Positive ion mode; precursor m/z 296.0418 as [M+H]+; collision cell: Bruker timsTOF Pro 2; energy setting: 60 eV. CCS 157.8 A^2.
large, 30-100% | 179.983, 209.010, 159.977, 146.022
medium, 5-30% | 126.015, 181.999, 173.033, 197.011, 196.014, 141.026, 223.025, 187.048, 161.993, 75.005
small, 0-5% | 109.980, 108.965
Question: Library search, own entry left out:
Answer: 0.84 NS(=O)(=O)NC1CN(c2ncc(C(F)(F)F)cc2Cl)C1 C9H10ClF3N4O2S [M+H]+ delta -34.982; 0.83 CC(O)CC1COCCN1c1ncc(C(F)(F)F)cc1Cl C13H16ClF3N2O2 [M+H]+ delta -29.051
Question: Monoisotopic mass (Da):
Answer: 295.0335
Question: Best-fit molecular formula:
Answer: C10H9ClF3N3O2
Question: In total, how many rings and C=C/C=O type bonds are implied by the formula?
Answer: 6
Question: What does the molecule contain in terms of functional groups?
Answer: amide; alcohol; pyridine; trifluoromethyl; aryl chloride
Question: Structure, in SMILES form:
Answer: NC(=O)C1(O)CN(c2ncc(C(F)(F)F)cc2Cl)C1
